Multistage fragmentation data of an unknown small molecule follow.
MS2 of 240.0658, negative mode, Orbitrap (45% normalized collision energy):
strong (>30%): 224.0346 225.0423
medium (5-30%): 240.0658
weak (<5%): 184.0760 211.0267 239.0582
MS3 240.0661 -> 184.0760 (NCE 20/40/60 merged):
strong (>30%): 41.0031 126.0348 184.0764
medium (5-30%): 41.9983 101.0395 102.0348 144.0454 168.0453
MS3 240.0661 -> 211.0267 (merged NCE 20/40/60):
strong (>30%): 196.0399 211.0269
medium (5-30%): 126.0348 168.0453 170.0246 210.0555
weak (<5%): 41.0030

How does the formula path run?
C14H10NO3- -(C2O2)-> C12H10NO-
C14H10NO3- -(C2H5)-> C12H5NO3-
adduct: [M-H]-
formula: C14H11NO3
smiles: CC1(C)C(=O)NC2=C1C(=O)C(=O)c1ccccc12
